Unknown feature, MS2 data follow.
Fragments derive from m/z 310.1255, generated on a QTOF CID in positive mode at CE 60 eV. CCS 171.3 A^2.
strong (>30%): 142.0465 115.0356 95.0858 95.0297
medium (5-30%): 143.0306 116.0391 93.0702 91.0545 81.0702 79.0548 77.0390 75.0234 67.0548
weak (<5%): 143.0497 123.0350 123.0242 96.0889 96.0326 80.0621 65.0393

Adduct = [M+H]+
Formula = C16H17F2NO3
Smiles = O=C(CC1=CCCCC1)NC(C(=O)O)c1cc(F)ccc1F
